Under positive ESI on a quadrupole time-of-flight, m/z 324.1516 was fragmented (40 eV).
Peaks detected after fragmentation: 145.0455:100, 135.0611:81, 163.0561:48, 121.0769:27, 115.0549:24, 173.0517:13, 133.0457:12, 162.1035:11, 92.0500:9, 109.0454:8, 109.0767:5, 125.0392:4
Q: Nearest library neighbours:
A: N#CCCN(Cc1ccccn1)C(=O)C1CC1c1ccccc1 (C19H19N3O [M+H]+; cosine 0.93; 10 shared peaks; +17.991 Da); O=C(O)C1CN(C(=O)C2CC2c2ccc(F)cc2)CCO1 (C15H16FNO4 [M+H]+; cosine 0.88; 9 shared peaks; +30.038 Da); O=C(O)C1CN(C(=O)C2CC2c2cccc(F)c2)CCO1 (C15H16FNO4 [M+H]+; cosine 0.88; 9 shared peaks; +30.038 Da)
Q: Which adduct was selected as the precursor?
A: [M+H]+
Q: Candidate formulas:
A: C8H21ClF3N7O (-1.5 ppm), C19H18FN3O (+2.9 ppm), C13H20F3N3O3 (-4.2 ppm), C22H17N3 (+6.4 ppm), C10H21F4N3O4 (-7.7 ppm); 36 CHNOPSFCl formulas within 10 ppm
Q: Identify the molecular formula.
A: C19H18FN3O
Q: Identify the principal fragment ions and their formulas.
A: 163.0561 C10H8FO+, 145.0455 C10H6F+, 135.0611 C9H8F+, 133.0457 C9H6F+, 109.0454 C7H6F+, 92.0500 C6H6N+
Q: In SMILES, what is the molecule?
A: c1cccc(CN(CCC#N)C(=O)C2CC2c2cccc(F)c2)n1
